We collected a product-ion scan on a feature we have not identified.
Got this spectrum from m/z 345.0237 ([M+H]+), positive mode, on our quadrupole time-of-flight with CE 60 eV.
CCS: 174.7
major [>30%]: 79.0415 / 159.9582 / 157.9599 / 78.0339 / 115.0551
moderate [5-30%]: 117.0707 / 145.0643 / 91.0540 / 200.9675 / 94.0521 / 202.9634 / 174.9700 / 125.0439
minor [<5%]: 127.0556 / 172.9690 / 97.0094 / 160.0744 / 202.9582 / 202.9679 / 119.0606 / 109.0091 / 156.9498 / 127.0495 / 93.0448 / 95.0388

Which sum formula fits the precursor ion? C16H14BrN2O2+
Ion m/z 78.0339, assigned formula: C5H4N+
If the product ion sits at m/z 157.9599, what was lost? C11H9NO2
Formula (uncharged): C16H13BrN2O2
Putative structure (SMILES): CC(NC(=O)c1ccncc1Br)c1cc2ccccc2o1
Title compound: N-[(1R)-1-(1-benzofuran-2-yl)ethyl]-3-bromopyridine-4-carboxamide
